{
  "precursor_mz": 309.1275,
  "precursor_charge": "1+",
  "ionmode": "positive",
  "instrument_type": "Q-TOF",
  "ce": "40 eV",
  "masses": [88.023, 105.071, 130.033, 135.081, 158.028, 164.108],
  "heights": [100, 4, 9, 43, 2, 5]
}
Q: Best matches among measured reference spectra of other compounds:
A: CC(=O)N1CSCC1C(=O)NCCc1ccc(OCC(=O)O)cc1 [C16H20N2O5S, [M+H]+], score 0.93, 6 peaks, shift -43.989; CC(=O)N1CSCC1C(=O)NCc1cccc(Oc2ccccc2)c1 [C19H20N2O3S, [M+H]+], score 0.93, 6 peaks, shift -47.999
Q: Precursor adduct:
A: [M+H]+
Q: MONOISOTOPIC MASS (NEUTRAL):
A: 308.1195
Q: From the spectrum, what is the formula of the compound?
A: C15H20N2O3S
Q: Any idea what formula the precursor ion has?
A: C15H21N2O3S+
Q: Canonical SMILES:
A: c1cc(OC)ccc1CCNC(=O)C1CSCN1C(C)=O
